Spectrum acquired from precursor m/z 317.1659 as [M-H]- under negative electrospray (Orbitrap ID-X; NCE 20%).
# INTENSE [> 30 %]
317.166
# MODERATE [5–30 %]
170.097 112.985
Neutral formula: C21H22N2O. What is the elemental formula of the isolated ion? C21H21N2O-. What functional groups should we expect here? amide, benzene ring, pyridine. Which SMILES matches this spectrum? CCc1nc2ccccc2c(C(=O)Nc2c(C)cccc2C)c1C.
